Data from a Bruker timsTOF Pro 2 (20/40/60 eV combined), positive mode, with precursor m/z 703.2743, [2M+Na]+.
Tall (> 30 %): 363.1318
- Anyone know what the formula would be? C19H20N2O4
- Double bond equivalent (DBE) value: 11
